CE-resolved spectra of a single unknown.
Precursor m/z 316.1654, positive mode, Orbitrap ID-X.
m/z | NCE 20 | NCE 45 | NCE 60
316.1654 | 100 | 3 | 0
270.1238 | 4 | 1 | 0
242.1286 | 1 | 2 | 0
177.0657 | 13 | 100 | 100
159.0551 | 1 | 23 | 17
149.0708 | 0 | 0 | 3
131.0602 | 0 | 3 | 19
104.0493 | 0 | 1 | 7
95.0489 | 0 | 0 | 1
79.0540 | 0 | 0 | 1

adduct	[M+H]+
fragments	159.0551 C9H7N2O+, 131.0602 C8H7N2+
formula	C17H21N3O3
smiles	c1cc2nc(C(=O)N3CCC(C(=O)OCC)CC3)cn2cc1C
